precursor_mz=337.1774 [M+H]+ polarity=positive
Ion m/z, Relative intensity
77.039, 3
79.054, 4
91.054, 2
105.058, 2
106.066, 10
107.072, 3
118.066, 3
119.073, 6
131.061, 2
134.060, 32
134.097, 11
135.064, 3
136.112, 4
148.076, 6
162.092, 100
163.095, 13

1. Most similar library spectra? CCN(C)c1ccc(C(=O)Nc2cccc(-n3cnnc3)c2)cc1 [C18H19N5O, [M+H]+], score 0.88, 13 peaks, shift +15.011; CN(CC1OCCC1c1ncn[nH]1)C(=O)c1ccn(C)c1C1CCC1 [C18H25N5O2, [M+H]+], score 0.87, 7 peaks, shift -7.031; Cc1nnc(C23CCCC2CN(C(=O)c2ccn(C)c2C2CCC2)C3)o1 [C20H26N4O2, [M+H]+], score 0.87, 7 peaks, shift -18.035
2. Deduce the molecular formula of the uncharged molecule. C18H20N6O
3. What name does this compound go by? 4-[ethyl(methyl)amino]-N-[2-methyl-5-(1H-1,2,3,4-tetrazol-1-yl)phenyl]benzamide
4. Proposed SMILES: n1nncn1-c1ccc(C)c(NC(=O)c2ccc(N(C)CC)cc2)c1
5. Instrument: Bruker timsTOF Pro 2
6. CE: 40 eV
7. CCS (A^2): 179.1
